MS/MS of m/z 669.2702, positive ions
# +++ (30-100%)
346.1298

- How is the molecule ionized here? [2M+Na]+
- Monoisotopic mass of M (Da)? 323.1401
- Elemental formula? C16H22ClN3O2
- MS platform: Bruker timsTOF Pro 2
- Collision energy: 20 eV
- Collision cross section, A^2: 254.3
